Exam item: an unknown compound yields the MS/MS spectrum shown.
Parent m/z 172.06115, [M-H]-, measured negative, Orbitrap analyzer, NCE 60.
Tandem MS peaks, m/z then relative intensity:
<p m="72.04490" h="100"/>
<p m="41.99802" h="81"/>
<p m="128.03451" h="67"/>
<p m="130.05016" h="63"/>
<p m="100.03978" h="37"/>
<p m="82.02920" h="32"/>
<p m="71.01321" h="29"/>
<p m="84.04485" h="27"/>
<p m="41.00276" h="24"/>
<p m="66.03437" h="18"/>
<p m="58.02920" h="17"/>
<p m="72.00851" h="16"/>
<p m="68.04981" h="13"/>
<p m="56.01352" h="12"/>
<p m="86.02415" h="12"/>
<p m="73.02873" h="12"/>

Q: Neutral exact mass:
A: 173.0688
Q: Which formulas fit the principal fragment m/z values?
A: 128.03451 C5H6NO3-, 72.04490 C3H6NO-, 41.99802 CNO-
Q: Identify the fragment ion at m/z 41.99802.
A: CNO-
Q: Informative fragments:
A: 41.99802 = cyanate
Q: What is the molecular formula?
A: C7H11NO4
Q: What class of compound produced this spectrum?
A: Carboxylic acids and derivatives / Amino acids, peptides, and analogues
Q: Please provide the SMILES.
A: CC(=O)N1CC(O)CC1C(=O)O
